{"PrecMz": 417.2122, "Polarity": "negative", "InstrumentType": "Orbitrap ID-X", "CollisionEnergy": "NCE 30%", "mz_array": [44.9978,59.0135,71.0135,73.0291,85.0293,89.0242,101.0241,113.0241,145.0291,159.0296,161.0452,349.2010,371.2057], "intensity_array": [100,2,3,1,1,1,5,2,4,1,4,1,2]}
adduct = [M+HCOO]-
formula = C19H32O7
np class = Terpenoids / Apocarotenoids
smiles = CC1=CC(=O)CC(C)(C)C1CCC(C)OC1OC(CO)C(O)C(O)C1O
name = 3,5,5-Trimethyl-4-[3-(beta-D-glucopyranosyloxy)butyl]-2-cyclohexene-1-one
reported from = Epimedium sagittatum, Epimedium grandiflorum
